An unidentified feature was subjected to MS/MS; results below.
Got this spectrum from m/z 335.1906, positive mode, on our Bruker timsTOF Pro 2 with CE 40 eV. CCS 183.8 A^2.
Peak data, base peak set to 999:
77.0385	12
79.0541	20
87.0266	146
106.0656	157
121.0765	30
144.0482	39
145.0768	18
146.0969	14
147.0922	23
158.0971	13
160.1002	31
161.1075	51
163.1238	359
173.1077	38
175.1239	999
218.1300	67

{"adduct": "[M+H]+", "formula": "C17H26N4OS", "groups": "aniline nitrogen, urea, thioether, pyridine, pyrrolidine", "smiles": "Cc1ccc(CNC(=O)N(C)C2CCSC2)c(N2CCCC2)n1", "name": "3-methyl-1-{[6-methyl-2-(pyrrolidin-1-yl)pyridin-3-yl]methyl}-3-(thiolan-3-yl)urea"}
